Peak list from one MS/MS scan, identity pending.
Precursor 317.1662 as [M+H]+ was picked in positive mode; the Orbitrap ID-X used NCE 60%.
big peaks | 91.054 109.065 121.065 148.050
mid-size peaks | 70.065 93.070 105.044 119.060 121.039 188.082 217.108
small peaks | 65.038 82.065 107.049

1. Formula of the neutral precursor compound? C18H21FN2O2
2. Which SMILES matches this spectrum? COc1ccccc1CN1CCC(COc2ccc(F)cn2)C1
